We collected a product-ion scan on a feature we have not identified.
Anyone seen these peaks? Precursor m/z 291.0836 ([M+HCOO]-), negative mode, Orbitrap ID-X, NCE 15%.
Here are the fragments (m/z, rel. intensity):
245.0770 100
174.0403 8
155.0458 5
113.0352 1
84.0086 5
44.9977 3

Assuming [M+HCOO]-, subtracting the adduct gives 291.0836 - 44.9982 = 246.0854 Da for the neutral.
Filtering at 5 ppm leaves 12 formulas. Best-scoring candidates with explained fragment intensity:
C5H10F4N6O +0.7 ppm, 96%
C9H14N2O6 +0.9 ppm, 100%
C7H14ClF3N4 -2.1 ppm, 88%
C10H18N2OS2 -2.7 ppm, 100%
Candidate C9H14N2O6 preferred (+0.9 ppm, RDBE 4); candidates such as C10H18N2OS2 achieve the same coverage only with more heteroatom kinds.
Fragment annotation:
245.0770 C9H13N2O6-, loss of formic acid from the adduct (CH2O2)
174.0403 C6H8NO5-, loss of C4H7NO3
155.0458 C6H7N2O3-, loss of C4H8O5
84.0086 C3H2NO2-, loss of C7H13NO6
Substructure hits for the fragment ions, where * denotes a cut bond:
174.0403 *C(=O)N(*)C1OC(CO)C(O)C1O
155.0458 *C(O)C(*)N1CCC(=O)NC1=O
84.0086 *CC(=O)NC(*)=O
The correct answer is 5,6-Dihydrouridine, C9H14N2O6, SMILES C(O)C1OC(N2CCC(=O)NC2=O)C(O)C1O.
What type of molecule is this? Carbohydrates and carbohydrate conjugates
